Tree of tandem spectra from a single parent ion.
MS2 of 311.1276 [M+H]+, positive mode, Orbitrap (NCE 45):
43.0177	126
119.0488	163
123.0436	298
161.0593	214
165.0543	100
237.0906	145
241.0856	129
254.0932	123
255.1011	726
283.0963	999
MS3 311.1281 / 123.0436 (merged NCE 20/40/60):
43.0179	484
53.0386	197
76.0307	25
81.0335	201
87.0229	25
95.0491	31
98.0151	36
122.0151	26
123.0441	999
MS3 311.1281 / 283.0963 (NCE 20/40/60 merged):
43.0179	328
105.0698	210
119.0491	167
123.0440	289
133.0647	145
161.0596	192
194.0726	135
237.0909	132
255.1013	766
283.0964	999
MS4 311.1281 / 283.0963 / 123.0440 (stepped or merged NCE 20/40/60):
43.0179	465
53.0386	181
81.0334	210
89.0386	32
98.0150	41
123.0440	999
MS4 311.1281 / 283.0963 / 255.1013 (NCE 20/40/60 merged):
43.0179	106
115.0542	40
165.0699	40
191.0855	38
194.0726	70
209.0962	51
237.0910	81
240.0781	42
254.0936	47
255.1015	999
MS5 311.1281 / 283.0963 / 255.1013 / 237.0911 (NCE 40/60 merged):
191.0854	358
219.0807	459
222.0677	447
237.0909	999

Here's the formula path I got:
C19H19O4+, minus C2H4 gives C17H15O4+, minus CO gives C16H15O3+, minus H2O gives C16H13O2+
Formula	C19H18O4
Smiles	CCOc1cc(-c2ccc(O)cc2)cc(=O)c2c(C)oc(C)c12
